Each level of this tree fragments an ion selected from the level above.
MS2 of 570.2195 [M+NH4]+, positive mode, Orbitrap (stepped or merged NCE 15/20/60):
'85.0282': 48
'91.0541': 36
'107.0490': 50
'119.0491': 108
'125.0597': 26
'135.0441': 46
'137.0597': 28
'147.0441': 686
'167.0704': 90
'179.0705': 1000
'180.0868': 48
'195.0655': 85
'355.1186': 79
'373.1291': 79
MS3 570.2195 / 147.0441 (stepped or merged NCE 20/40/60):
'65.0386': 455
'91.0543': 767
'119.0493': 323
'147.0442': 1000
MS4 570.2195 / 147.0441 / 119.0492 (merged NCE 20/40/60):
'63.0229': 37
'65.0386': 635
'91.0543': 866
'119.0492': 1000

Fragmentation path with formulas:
C26H36NO13+, minus C17H29NO11 gives C9H7O2+, minus CO gives C8H7O+
Q: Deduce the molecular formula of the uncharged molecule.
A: C26H32O13
Q: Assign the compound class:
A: Lignans, neolignans and related compounds > Lignan glycosides
Q: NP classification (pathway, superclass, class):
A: Shikimates and Phenylpropanoids / Lignans
Q: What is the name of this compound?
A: Prinsepiol-4-O-Beta-D-Glucopyranoside
Q: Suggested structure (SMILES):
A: COc1cc(C2OCC3(O)C(c4ccc(OC5OC(CO)C(O)C(O)C5O)c(OC)c4)OCC23O)ccc1O
Q: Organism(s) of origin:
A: Valeriana prionophylla, Valeriana officinalis
